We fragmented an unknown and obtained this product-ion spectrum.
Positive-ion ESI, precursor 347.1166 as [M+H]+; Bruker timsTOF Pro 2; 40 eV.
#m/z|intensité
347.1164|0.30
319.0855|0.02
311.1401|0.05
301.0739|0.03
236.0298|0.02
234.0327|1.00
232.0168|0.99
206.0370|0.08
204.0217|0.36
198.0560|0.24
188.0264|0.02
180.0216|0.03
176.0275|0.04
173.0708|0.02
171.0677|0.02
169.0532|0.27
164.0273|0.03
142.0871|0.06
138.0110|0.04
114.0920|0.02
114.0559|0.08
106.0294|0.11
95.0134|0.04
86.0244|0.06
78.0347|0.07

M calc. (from [M+H]+): 347.1166 - 1.0073 = 346.1093 Da
With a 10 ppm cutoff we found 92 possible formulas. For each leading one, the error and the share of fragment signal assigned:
C10H19N8O2PS +1.1 ppm, 98%
C16H18N4O3S -1.8 ppm, 95%
C18H19ClN2O3 +2.6 ppm, 99%
C17H19N2O4P +3.1 ppm, 98%
C16H15FN4O4 +4.6 ppm, 98%
Result: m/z 311.1401 explained (C18H19N2O3+, C18H19ClN2O3); not explained (C17H19N2O4P).
C18H19ClN2O3 explains the most fragment signal, so it is taken as the formula (+2.6 ppm, 10 rings plus double bonds).
Explaining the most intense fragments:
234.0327 C12H9ClNO2+, loss of C6H11NO
232.0168 C12H7ClNO2+, loss of C6H13NO
206.0370 C11H9ClNO+, loss of C7H11NO2
204.0217 C11H7ClNO+, loss of C7H13NO2
198.0560 C12H8NO2+, loss of C6H12ClNO
114.0559 C5H8NO2+, loss of C13H12ClNO
106.0294 C6H4NO+, loss of C12H16ClNO2
Here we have 2-(2-chlorophenoxy)-5-[(3S)-3-ethoxypyrrolidine-1-carbonyl]pyridine, C18H19ClN2O3, whose SMILES is CCOC1CCN(C(=O)c2ccc(Oc3ccccc3Cl)nc2)C1.
